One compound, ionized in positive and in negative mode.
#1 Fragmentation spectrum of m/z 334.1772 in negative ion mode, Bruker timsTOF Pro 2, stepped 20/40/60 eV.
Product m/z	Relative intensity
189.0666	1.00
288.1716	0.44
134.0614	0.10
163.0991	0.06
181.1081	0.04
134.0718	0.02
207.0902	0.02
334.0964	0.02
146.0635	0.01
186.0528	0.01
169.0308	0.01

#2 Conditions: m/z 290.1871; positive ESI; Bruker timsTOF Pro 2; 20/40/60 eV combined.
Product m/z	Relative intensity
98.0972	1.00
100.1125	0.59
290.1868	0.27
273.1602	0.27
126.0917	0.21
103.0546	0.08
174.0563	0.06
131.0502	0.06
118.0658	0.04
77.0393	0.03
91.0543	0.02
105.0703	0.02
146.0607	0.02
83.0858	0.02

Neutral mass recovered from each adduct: 289.1790 from 334.1772 as [M+HCOO]-, 289.1798 from 290.1871 as [M+H]+.
{"formula": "C16H23N3O2", "fragments": "from the [M+HCOO]- precursor, 288.1716 C16H22N3O2-, 189.0666 C10H9N2O2-, 134.0614 C8H8NO-", "smiles": "CC1CCN(C(=O)NCCc2cccc(C(N)=O)c2)CC1"}
